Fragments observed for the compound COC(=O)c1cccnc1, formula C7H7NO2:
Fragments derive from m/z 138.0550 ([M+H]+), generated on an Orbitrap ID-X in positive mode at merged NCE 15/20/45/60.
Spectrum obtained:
above 30% of base peak: 138.0546 [C7H8NO2+]
5-30%: 96.0440 [C5H6NO+],79.0413 [C5H5N+],78.0334 [C5H4N+]
below 5%: 80.0491 [C5H6N+],52.0305,51.0227
